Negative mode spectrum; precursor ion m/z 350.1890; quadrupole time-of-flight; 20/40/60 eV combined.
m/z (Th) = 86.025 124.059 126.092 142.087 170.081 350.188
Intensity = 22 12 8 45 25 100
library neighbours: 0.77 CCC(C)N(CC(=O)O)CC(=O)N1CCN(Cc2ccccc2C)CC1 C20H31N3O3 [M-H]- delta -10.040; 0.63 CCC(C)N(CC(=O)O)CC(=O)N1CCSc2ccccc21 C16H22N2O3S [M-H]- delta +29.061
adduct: [M-H]-
formula: C18H26FN3O3
fragments: 170.081 C8H12NO3-; 142.087 C7H12NO2-; 86.025 C3H4NO2-
smiles: CCC(C)N(CC(=O)O)CC(=O)N1CCN(c2ccccc2F)CC1
